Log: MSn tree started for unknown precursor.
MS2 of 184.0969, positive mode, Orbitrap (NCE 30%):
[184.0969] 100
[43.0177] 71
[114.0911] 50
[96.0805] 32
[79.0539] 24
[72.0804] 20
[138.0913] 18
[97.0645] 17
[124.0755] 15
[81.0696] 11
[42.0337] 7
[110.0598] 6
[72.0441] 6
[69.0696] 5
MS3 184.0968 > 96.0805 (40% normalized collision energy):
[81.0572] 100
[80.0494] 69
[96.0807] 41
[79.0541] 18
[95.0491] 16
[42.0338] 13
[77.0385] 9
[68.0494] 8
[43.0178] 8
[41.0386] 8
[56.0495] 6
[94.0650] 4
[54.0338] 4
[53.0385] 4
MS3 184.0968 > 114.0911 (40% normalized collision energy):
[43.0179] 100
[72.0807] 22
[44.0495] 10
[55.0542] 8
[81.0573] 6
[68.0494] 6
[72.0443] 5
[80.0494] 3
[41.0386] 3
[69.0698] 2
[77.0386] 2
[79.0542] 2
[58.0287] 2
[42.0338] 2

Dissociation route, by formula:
C9H14NO3+ -(C3H4O3)-> C6H10N+
{"adduct": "[M+H]+", "formula": "C9H13NO3", "smiles": "CCC(C(=O)O)c1c(C)noc1C", "name": "2-(dimethyl-1,2-oxazol-4-yl)butanoic acid"}
